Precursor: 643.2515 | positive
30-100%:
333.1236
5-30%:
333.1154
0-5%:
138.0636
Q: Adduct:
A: [2M+Na]+
Q: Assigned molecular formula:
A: C18H18N2O3
Q: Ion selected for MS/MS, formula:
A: C36H36N4NaO6+
Q: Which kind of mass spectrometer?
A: Bruker timsTOF Pro 2
Q: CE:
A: stepped 20/40/60 eV
Q: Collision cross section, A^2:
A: 236.6
